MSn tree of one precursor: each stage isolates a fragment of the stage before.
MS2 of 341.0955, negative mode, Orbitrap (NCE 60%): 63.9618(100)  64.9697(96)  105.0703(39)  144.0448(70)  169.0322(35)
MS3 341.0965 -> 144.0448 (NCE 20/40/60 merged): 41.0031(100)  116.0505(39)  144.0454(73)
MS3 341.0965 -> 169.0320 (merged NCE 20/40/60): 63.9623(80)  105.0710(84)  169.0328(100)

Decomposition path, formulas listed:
C18H17N2O3S- -(C9H11NO2S)-> C9H6NO-
C18H17N2O3S- -(C10H8N2O)-> C8H9O2S-
ADDUCT: [M-H]-
FORMULA: C18H18N2O3S
SMILES: Cc1ccc(C)c(S(=O)(=O)NCc2ccc(-c3ccco3)nc2)c1
